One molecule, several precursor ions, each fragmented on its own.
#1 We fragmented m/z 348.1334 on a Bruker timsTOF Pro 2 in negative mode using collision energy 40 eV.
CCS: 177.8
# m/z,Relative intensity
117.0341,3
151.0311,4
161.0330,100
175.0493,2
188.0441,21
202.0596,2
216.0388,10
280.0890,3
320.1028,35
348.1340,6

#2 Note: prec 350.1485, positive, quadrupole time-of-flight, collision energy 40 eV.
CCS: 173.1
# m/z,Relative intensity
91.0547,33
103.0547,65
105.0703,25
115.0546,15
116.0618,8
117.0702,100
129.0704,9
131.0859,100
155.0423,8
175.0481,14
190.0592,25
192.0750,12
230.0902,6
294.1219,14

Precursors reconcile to 349.1407 from 348.1334 as [M-H]-, 349.1412 from 350.1485 as [M+H]+.
Composition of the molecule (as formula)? C18H18F3N3O
Major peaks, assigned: from the [M-H]- precursor, 320.1028 C16H13F3N3O-, 216.0388 C8H5F3N3O-, 188.0441 C7H5F3N3-, 161.0330 C6H4F3N2-
Any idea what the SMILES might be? O=C(N1CCc2[nH]nc(C(F)(F)F)c2C1)C1(c2ccccc2)CCC1
